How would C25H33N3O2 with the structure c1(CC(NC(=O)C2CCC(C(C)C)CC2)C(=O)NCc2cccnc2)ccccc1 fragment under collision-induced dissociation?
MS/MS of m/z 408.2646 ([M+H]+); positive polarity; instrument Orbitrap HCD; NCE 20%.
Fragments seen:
109.0759 (999, C6H9N2+), 120.0807 (381, C8H10N+), 125.1324 (29, C9H17+), 256.1442 (136, C15H18N3O+), 272.2009 (221, C18H26NO+), 300.1961 (178, C19H26NO2+), 408.2648 (132, C25H34N3O2+)
